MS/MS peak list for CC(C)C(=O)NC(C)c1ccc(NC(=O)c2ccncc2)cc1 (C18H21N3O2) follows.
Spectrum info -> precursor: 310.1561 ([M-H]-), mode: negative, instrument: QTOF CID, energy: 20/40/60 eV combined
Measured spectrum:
(78.035 22) / (86.062 17) / (144.045 4) / (223.088 100) / (310.157 52)
